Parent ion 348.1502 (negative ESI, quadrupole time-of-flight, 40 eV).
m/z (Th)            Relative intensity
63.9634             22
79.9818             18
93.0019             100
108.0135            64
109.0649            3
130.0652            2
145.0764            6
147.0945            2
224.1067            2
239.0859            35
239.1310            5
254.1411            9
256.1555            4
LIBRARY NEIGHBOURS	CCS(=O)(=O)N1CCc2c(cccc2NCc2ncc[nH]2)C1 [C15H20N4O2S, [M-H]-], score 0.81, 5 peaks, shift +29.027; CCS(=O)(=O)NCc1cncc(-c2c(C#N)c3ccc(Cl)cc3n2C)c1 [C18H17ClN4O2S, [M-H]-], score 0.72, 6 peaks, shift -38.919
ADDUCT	[M-H]-
FORMULA	C16H23N5O2S
GROUPS	aniline nitrogen; sulfonamide; benzene ring
SMILES	CCc1nc(CNc2cccc3c2CCN(S(=O)(=O)CC)C3)n[nH]1
